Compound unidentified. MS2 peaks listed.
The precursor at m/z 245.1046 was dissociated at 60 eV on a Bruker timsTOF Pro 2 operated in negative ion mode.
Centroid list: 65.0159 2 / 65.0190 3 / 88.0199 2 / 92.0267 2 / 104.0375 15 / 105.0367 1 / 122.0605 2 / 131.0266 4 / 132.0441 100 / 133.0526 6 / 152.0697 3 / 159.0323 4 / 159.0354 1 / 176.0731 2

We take [M-H]-, so the intact neutral weighs 245.1046 + 1.0073 = 246.1119 Da.
Got 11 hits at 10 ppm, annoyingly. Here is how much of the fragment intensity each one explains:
C12H14N4O2 +0.8 ppm, 97%
C9H18ClF3N2 +3.3 ppm, 81%
C7H14F4N4O +6.1 ppm, 81%
C11H18O6 +6.2 ppm, 72%
Under C12H14N4O2, m/z 159.0323 reads as C7H3N4O-; under C9H18ClF3N2 it has no valid formula.
The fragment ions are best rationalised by C12H14N4O2 (delta +0.8 ppm, RDBE 8).
Annotated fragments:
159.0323 C7H3N4O-, loss of C5H10O
133.0526 C6H5N4-, loss of C6H8O2
Pieces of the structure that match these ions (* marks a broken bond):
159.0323 *C(=O)Nc1ccc2[nH]nnc2c1
133.0526 *Nc1ccc2[nH]nnc2c1
Confirmed: O=C(Nc1ccc2[nH]nnc2c1)C1CCCOC1 (C12H14N4O2).
